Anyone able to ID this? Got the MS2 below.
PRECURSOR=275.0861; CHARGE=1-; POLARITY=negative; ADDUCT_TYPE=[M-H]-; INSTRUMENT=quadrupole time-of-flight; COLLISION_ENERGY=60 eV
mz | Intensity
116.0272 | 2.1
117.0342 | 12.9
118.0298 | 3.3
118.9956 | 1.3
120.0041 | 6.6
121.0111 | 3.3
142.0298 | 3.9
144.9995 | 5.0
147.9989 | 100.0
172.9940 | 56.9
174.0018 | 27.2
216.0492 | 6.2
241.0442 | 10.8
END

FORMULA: C14H16N2O2S
SMILES: CC(C)(C)c1nc(-c2ccc(O)c(C(N)=O)c2)cs1
